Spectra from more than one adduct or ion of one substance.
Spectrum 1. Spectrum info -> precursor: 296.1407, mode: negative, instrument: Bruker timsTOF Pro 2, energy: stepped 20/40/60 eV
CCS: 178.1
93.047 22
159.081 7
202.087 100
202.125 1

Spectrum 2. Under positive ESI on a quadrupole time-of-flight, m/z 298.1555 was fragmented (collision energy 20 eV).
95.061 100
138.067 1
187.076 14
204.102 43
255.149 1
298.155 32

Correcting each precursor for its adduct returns 297.1480 from 296.1407 as [M-H]-, 297.1482 from 298.1555 as [M+H]+.
- Molecular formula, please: C17H19N3O2
- Fragment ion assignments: from the [M+H]+ precursor, 204.102 C12H14NO2+, 187.076 C12H11O2+, 95.061 C5H7N2+
- Inferred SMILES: Cc1ccc(C)c2c(C)c(C(=O)NC(C)c3ncc[nH]3)oc12
